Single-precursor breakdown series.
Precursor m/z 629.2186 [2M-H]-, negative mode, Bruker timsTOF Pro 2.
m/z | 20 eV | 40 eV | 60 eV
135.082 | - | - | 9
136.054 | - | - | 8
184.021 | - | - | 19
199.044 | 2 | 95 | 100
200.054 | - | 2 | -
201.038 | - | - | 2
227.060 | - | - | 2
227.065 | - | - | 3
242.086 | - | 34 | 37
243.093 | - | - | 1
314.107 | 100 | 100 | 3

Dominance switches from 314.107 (C14H20NO5S-) to 199.044 (C9H11O3S-) across the collision energy range.
{"fragments": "314.107 C14H20NO5S-; 242.086 C11H16NO3S-; 199.044 C9H11O3S-", "formula": "C14H21NO5S", "smiles": "CCN(C(C)C(=O)O)S(=O)(=O)c1cc(C)c(OC)c(C)c1"}
